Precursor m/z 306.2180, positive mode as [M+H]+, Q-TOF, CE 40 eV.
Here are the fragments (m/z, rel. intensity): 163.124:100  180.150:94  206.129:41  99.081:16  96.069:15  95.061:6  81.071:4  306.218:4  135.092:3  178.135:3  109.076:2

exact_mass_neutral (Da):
305.2103
Looking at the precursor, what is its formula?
C17H28N3O2+
Note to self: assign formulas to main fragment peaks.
206.129 C11H16N3O+; 180.150 C10H18N3+; 163.124 C10H15N2+; 99.081 C6H11O+; 96.069 C5H8N2+; 95.061 C5H7N2+; 81.071 C6H9+
What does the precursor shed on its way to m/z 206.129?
C6H12O
Based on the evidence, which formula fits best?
C17H27N3O2
Annotated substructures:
amide, piperidine, imidazole
Please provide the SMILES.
Cn1ccnc1CC1CCN(C(=O)C2CCCOC2C)CC1
